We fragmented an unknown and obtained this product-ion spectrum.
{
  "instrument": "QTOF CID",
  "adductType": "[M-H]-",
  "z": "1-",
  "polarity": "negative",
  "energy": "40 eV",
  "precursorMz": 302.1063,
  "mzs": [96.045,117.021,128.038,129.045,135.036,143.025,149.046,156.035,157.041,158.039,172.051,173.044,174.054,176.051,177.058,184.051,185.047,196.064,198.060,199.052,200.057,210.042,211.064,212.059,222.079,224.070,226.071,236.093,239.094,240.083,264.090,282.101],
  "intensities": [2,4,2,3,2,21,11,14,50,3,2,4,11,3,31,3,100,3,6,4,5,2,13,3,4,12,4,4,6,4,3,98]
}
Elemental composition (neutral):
C14H14FN5O2
Structure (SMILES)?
O=C1CCCC(C(=O)Nc2ccc(-c3nc[nH]n3)cc2F)N1
